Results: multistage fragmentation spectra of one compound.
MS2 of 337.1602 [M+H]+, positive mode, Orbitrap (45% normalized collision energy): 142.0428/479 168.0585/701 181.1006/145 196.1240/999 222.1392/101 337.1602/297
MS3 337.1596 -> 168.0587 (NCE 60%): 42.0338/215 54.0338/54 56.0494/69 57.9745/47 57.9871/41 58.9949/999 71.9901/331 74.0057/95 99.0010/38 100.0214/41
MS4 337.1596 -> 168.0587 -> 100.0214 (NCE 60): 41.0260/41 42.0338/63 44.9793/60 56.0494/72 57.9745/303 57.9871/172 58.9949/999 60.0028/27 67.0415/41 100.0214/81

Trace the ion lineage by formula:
C15H22FN6S+ -(C8H12FN3)-> C7H10N3S+
1. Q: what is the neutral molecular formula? C15H21FN6S
2. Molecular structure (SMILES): Cc1nnc(N2CCN(c3ncnc(C(C)(C)C)c3F)CC2)s1
3. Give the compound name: 4-Tert-butyl-5-fluoro-6-(4-(5-methyl-1,3,4-thiadiazol-2-yl)piperazin-1-yl)pyrimidine
